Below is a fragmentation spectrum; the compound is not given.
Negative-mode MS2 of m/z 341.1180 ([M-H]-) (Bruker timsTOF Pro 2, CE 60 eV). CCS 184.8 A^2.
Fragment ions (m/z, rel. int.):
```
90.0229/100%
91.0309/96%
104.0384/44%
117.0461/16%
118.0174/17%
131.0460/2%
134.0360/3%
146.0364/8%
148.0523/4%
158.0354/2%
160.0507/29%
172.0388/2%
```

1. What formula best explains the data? C18H19ClN4O
2. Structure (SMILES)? N#Cc1c[nH]c(C(=O)N2CCCN(Cc3ccc(Cl)cc3)CC2)c1
